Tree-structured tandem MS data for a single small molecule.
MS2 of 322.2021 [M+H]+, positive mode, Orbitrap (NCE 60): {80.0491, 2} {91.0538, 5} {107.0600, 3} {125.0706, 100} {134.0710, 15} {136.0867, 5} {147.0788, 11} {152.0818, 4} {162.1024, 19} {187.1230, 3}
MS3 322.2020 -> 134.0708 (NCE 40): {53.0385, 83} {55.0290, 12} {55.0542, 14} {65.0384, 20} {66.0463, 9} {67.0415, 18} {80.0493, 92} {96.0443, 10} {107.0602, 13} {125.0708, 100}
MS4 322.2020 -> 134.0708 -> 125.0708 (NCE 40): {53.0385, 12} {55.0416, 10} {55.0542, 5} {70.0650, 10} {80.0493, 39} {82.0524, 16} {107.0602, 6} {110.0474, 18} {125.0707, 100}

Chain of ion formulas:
C19H24N5+ -(C12H16N2)-> C7H8N3+
1. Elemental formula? C19H23N5
2. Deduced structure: n1cc(CC)cnc1N1CC(n2c(C(C)C)nc3ccccc32)C1
